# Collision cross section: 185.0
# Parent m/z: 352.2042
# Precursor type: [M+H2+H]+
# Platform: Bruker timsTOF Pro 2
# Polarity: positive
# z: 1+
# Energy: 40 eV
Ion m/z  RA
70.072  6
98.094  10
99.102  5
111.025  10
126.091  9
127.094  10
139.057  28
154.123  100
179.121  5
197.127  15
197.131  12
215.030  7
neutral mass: 349.1824
formula: C18H27N3O2S
smiles: Cc1ccc(CC(C)NC(=O)N2CCCN(C(=O)C3CC3)CC2)s1
